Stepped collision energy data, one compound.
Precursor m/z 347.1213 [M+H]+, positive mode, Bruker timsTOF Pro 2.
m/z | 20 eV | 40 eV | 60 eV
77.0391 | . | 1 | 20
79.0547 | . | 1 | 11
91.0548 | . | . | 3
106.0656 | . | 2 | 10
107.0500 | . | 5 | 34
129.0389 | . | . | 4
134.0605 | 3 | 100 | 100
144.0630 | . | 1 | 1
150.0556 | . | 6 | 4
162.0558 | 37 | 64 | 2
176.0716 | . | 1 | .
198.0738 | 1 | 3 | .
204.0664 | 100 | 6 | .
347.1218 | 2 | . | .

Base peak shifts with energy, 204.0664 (C11H10NO3+) first, then 134.0605 (C8H8NO+) at the top of the ramp.
What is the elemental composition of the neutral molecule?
C18H16F2N2O3
Can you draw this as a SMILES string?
CN(C(=O)CCN1C(=O)COc2ccccc21)c1c(F)cccc1F
